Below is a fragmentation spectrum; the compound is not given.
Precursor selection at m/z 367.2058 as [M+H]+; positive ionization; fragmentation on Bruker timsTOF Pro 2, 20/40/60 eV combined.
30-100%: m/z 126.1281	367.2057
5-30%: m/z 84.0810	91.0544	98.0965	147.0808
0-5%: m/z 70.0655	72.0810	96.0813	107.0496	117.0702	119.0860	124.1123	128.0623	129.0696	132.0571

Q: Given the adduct [M+H]+, what is the neutral mass? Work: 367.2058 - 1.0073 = 366.1985 Da.
Taking C19H30N2O3S from the 49 candidates at 10 ppm (+2.2 ppm error, RDBE 6).
Given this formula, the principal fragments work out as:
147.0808 C10H11O+, loss of C9H20N2O2S
126.1281 C8H16N+, loss of C11H15NO3S
119.0860 C9H11+, loss of C10H20N2O3S
98.0965 C6H12N+, loss of C13H19NO3S
91.0544 C7H7+, loss of C12H24N2O3S; benzyl/tropylium
84.0810 C5H10N+, loss of C14H21NO3S; tetrahydropyridinium (piperidine type)
The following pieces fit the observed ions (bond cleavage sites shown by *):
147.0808 *CCc1ccc2c(c1)CCO2
126.1281 *C1CCN(CCC)CC1
Formula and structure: C19H30N2O3S; CCCN1CCC(N(C)S(=O)(=O)CCc2ccc3c(c2)CCO3)CC1
Alternative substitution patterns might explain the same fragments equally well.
